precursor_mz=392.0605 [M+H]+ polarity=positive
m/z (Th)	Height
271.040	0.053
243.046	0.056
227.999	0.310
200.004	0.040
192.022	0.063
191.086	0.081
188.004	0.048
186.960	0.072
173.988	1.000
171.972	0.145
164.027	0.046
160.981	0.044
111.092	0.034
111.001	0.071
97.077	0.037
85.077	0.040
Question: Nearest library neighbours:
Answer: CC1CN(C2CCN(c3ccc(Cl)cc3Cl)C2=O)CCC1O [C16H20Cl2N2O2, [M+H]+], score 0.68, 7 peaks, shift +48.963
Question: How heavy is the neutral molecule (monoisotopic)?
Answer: 391.0524
Question: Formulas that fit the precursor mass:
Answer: C19H10FN5O2S (-1.8 ppm), C15H19Cl2N3O3S (+2.1 ppm), C12H10F4N7O2P (-9.6 ppm); 185 CHNOPSFCl formulas within 10 ppm
Question: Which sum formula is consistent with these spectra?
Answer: C15H19Cl2N3O3S
Question: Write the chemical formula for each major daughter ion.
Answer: 271.040 C12H13Cl2N2O+; 243.046 C11H13Cl2N2+; 192.022 C10H7ClNO+; 164.027 C9H7ClN+; 85.077 C4H9N2+
Question: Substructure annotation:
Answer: lactam, tertiary amine, sulfonamide, benzene ring, piperazine, aryl chloride
Question: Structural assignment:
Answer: CS(=O)(=O)N1CCN(C2CCN(c3ccc(Cl)cc3Cl)C2=O)CC1
Question: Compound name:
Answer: 1-(2,4-dichlorophenyl)-3-(4-methanesulfonylpiperazin-1-yl)pyrrolidin-2-one
Question: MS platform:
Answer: Bruker timsTOF Pro 2
Question: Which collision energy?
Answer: 60 eV
Question: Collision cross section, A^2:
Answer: 189.7
